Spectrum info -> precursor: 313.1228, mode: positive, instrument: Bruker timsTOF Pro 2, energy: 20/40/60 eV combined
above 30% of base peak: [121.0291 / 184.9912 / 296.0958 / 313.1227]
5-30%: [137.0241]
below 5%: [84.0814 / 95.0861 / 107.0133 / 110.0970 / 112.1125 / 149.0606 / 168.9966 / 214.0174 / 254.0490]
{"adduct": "[M+NH4]+", "fragments": "296.0958 C14H16ClFN3O+; 84.0814 C5H10N+", "formula": "C14H15ClFN3O", "rdbe": "8", "smiles": "Fc1ccc(C2CN(Cc3c[nH]cn3)CCO2)c(Cl)c1", "name": "2-(2-chloro-4-fluorophenyl)-4-[(1H-imidazol-4-yl)methyl]morpholine"}
